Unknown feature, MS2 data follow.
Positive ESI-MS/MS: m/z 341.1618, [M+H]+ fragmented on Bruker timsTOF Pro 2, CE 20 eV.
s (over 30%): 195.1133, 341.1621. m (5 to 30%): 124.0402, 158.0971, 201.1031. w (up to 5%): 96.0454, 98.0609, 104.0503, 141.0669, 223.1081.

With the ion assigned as [M+H]+, the free molecule has mass 341.1618 - 1.0073 = 340.1545.
10 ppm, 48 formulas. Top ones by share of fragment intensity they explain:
C15H21FN4O4 -0.5 ppm, 100%
C11H20N10OS +0.9 ppm, 100%
C18H20N4O3 +2.9 ppm, 100%
Fragment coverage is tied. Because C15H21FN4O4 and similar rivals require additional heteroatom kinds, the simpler C18H20N4O3 is chosen (+2.9 ppm; RDBE 11).
Formulas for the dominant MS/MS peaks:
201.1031 C12H13N2O+, loss of C6H8N2O2
195.1133 C10H15N2O2+, loss of C8H6N2O
124.0402 C6H6NO2+, loss of C12H15N3O
96.0454 C5H6NO+, loss of C13H15N3O2
Putative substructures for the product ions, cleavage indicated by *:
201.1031 *C(c1nc(-c2ccccc2)no1)C(C)C
195.1133 *C(NC(=O)c1oc(C)nc1C)C(C)C
124.0402 *C(=O)c1oc(C)nc1C
96.0454 *c1oc(C)nc1C
So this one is 2,4-dimethyl-N-[2-methyl-1-(3-phenyl-1,2,4-oxadiazol-5-yl)propyl]-1,3-oxazole-5-carboxamide, C18H20N4O3, with SMILES Cc1nc(C)c(C(=O)NC(c2nc(-c3ccccc3)no2)C(C)C)o1.
Exact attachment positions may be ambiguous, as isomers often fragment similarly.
